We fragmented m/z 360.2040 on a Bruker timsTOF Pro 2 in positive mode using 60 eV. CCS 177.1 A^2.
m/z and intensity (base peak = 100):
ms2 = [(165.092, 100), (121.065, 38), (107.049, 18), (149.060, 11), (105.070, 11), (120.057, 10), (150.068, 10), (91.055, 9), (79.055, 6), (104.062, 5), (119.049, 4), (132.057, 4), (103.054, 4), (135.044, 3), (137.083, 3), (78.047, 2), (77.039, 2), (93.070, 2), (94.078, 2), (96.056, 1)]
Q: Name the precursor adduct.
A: [M+H]+
Q: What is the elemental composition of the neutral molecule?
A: C18H25N5O3
Q: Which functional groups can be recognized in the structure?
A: amide; methoxy; secondary amine; benzene ring
Q: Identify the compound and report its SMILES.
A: COc1cc(C)c(CN(C)C(=O)C2Cn3c(C)nnc3CN2)cc1OC
